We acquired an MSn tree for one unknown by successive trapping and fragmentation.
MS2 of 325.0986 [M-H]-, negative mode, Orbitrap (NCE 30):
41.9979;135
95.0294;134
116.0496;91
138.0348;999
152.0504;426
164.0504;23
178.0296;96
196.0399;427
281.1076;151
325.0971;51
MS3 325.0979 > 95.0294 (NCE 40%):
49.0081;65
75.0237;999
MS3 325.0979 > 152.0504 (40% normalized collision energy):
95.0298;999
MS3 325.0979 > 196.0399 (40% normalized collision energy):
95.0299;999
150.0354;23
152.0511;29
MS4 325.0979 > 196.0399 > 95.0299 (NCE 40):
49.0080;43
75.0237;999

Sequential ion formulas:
C18H14FN2O3- -(C12H10N2O3)-> C6H4F-
C18H14FN2O3- -(C7H8FNO3)-> C11H6N-
C18H14FN2O3- -(C6H8FNO)-> C12H6NO2-
Formula	C18H15FN2O3
Class	Benzenoids > Benzene and substituted derivatives > Benzoic acids and derivatives
Smiles	O=C(NC(Cc1c[nH]c2ccccc12)C(=O)O)c1ccc(F)cc1
